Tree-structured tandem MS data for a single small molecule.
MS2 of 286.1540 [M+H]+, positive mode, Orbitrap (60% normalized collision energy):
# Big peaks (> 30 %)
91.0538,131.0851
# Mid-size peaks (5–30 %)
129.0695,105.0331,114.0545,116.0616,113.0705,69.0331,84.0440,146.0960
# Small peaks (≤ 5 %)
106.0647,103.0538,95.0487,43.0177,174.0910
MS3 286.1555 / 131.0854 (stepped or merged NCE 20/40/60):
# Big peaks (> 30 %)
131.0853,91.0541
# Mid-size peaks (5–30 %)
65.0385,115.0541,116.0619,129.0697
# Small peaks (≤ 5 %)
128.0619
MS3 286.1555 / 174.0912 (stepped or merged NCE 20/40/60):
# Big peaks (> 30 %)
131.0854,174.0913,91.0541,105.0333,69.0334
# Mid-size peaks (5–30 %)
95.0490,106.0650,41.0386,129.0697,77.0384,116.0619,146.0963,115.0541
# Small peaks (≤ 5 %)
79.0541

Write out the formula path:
C16H20N3O2+, minus C6H9N3O2 gives C10H11+
C16H20N3O2+, minus C5H8N2O gives C11H12NO+
From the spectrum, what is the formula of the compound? C16H19N3O2. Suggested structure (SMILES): Cc1cc(CNC(=O)N2CCCC2c2ccccc2)no1.
